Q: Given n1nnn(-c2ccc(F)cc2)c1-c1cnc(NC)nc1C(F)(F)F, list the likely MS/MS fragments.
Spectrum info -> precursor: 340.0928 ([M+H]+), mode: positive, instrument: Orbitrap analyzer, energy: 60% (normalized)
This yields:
abundant, > 30 %: 113.0392, 123.0347, 297.0760
less abundant, 5–30 %: 83.0286, 216.0367, 224.0432, 225.0569, 236.0430, 243.0478, 244.0553 [C7H5F3N7+], 245.0632, 272.0742
